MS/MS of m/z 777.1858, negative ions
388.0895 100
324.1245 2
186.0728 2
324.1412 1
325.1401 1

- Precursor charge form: [2M-H]-
- Calculate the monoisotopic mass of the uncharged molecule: 389.0958
- Molecular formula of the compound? C17H16FN5O3S
- What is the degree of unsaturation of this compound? 12
- Identify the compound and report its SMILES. Cn1ncnc1CNC(=O)c1ccc(S(=O)(=O)Nc2ccccc2F)cc1
- Instrument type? Bruker timsTOF Pro 2
- Energy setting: stepped 20/40/60 eV
- Collision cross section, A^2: 261.3
